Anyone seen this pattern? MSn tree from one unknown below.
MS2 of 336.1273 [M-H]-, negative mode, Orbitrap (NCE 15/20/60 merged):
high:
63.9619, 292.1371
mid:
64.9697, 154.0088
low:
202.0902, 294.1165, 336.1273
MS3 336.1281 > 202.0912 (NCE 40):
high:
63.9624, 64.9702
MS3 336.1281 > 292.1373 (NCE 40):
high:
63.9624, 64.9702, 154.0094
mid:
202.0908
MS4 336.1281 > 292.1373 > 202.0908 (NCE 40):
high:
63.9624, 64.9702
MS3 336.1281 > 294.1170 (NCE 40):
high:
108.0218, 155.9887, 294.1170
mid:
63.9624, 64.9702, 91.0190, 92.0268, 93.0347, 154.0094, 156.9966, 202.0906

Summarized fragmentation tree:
C17H22NO4S- -(C8H6O2)-> C9H16NO2S-
C17H22NO4S- -(CO2)-> C16H22NO2S- -(C7H6)-> C9H16NO2S-
C17H22NO4S- -(C2H2O)-> C15H20NO3S-
formula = C17H23NO4S
smiles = O=C(O)Cc1cccc(S(=O)(=O)N2CCC(C3CCCC3)C2)c1
